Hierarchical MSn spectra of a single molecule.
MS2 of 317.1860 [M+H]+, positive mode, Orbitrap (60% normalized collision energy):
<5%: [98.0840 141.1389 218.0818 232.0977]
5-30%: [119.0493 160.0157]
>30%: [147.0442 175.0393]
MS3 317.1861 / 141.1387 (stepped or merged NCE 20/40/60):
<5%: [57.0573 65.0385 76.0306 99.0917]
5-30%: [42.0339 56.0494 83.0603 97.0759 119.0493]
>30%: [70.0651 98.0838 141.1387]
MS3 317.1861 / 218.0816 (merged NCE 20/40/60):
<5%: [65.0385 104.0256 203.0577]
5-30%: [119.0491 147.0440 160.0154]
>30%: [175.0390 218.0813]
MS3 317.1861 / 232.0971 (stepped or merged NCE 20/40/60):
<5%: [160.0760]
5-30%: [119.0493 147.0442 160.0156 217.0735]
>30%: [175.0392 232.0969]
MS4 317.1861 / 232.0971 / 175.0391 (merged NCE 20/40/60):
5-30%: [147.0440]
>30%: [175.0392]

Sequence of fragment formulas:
C18H25N2O3+, minus C10H8O3 gives C8H17N2+
C18H25N2O3+, minus C6H13N gives C12H12NO3+
C18H25N2O3+, minus C5H11N gives C13H14NO3+, minus C3H7N gives C10H7O3+
{"formula": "C18H24N2O3", "smiles": "C1CN(C)CC(C(C)C)N1C(=O)c1coc2ccc(OC)cc12"}
